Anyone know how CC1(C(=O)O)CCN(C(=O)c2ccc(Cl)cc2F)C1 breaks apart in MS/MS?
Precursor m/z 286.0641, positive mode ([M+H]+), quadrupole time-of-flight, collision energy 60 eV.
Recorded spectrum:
74.016 (0.05); 93.014 (0.03) <C6H2F+>
94.021 (0.03) <C6H3F+>; 108.984 (0.35) <C6H2Cl+>
128.991 (1.00) <C6H3ClF+>; 156.988 (0.61)
CCS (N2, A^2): 158.7
